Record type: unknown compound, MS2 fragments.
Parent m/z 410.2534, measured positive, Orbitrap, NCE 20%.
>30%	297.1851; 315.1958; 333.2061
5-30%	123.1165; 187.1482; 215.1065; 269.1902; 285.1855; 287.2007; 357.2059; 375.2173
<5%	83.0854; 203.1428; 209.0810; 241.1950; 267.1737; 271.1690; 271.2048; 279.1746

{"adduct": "[M+NH4]+", "neutral_mass": "392.2199", "precursor_ion": "C22H36NO6+", "fragments": "333.2061 C20H29O4+, 315.1958 C20H27O3+, 297.1851 C20H25O2+, 285.1855 C19H25O2+, 215.1065 C14H15O2+", "formula": "C22H32O6", "rdbe": "7", "class": "Diterpenoids", "np_class": "Terpenoids; Diterpenoids; Labdane diterpenoids", "groups": "carboxylic acid, ester, aldehyde, alcohol", "smiles": "CC(=O)OCC(=CC(=O)O)CCC1C(C=O)=CC(O)C2C(C)(C)CCCC12C", "reported_from": "Acritopappus confertus"}
